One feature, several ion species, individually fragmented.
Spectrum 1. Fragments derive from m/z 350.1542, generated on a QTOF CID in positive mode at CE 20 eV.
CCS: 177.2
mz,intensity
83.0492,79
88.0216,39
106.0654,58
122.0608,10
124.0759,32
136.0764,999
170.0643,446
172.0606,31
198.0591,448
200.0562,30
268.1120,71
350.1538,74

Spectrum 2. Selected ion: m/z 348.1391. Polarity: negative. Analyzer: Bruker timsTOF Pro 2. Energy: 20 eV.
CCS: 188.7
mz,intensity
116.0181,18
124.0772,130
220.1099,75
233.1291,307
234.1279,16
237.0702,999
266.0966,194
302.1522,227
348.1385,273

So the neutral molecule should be 349.1469 from 350.1542 as [M+H]+, 349.1464 from 348.1391 as [M-H]-.
{"formula": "C17H23N3O3S", "fragments": "from the [M+H]+ precursor, 268.1120 C12H18N3O2S+, 198.0591 C9H12NO2S+, 170.0643 C8H12NOS+, 136.0764 C8H10NO+, 83.0492 C5H7O+", "smiles": "C1CCC1C(=O)N1CSCC1C(=O)NCc1ccc(C)nc1OC"}
